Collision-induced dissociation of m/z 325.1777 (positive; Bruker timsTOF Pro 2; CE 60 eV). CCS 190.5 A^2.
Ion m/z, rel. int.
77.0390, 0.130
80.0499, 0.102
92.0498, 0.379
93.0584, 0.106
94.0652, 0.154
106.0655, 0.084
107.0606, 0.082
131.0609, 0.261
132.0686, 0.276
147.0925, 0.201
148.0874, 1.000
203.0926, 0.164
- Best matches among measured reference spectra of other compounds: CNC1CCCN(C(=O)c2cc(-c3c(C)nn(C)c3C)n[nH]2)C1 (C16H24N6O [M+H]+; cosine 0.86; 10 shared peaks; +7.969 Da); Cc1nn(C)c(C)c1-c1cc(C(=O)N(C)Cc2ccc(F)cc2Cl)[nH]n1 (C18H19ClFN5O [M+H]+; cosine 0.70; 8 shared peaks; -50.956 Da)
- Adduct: [M+H]+
- Formula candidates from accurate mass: C17H20N6O (+1.7 ppm), C14H21FN6O2 (-1.8 ppm), C16H25ClN4O (-3.9 ppm), C22H22F2 (+4.5 ppm); 34 CHNOPSFCl formulas within 10 ppm
- Molecular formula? C17H20N6O
- Elemental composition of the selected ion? C17H21N6O+
- Tentative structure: Cc1nn(C)c(C)c1-c1cc(C(=O)N(C)Cc2cccnc2)[nH]n1
